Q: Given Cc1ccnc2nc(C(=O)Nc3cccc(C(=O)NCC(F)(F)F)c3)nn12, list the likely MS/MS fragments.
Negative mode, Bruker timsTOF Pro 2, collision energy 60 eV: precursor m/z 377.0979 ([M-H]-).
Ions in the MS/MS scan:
66.0104 100
68.9987 3
91.0307 87
92.0264 5
103.9954 14 (C3F2NO-)
133.0516 80 (C6H5N4-)
175.0316 11 (C9H4FN2O-)
CCS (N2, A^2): 191.5
